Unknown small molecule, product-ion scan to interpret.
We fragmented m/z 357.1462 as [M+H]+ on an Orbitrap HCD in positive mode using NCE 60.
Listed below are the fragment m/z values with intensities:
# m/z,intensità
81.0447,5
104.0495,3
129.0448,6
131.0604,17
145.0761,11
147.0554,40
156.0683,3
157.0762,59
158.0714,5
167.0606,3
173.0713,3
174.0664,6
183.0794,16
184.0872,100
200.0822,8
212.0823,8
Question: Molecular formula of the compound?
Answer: C20H16N6O
Question: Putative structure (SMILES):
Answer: O=c1ccc(-c2ccncc2)nn1C1CN(c2cnc3ccccc3n2)C1
